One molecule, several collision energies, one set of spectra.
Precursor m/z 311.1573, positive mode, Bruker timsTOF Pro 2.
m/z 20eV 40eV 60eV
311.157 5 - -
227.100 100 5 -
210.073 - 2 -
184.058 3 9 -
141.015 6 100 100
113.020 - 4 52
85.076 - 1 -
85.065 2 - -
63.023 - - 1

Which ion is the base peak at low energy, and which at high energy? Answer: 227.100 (C11H13F2N2O+) and 141.015 (C7H3F2O+), respectively.
Which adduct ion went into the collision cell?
[M+H]+
What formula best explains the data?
C16H20F2N2O2
Assigned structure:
CCC(C)C(=O)N1CCN(C(=O)c2ccc(F)cc2F)CC1
